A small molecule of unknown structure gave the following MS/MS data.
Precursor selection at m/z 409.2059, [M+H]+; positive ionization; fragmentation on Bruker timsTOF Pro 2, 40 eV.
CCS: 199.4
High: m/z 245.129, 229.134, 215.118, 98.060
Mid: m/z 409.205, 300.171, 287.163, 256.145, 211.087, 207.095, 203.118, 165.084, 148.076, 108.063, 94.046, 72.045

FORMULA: C20H26F2N4O3
SMILES: COc1cccc(-n2nc(C)c(C3COCCN3CC(=O)NCC(F)F)c2C)c1
